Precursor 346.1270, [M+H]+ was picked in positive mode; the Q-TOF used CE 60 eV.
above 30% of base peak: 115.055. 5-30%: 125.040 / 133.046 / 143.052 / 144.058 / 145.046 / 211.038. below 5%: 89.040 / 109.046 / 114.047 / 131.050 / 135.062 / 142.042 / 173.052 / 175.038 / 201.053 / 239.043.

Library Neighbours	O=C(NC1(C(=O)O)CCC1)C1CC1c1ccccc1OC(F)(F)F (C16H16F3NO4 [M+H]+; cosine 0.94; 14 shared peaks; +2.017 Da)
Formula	C16H18F3NO4
Fragments	211.038 C11H6F3O+, 145.046 C7H7F2O+, 144.058 C10H8O+, 125.040 C7H6FO+
Smiles	CCN(CCC(=O)O)C(=O)C1CC1c1ccccc1OC(F)(F)F
